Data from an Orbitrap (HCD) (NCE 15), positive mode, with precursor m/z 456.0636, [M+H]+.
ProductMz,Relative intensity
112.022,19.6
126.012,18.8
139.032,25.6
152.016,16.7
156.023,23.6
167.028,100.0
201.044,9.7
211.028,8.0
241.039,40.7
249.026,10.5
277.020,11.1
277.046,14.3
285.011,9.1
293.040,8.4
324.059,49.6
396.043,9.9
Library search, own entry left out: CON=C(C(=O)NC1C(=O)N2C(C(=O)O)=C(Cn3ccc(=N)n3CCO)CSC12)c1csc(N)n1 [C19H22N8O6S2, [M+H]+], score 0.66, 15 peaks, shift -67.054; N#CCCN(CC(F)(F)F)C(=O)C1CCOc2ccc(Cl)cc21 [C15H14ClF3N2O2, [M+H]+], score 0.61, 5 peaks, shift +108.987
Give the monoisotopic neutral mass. 455.0569
Write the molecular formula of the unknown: C16H17N5O7S2
Best-matching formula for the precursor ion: C16H18N5O7S2+
What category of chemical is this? Beta lactams
Does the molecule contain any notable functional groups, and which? carboxylic acid, ester, amide, lactam, thioether, thiazole
What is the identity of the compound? cefotaxime
Candidate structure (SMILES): CON=C(C(=O)NC1C(=O)N2C(C(=O)O)=C(COC(C)=O)CSC12)c1csc(N)n1
